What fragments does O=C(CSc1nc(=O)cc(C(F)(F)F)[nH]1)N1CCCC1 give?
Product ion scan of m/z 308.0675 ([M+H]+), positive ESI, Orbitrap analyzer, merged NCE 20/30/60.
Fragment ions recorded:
> 30 %: 72.0807 [C4H10N+] 150.0162 236.9940 [C7H4F3N2O2S+]
5–30 %: 196.9992 [C5H4F3N2OS+] 208.9992 [C6H4F3N2OS+] 308.0679 [C11H13F3N3O2S+]
≤ 5 %: 84.0808 [C5H10N+] 179.9728 [C5HF3NOS+]
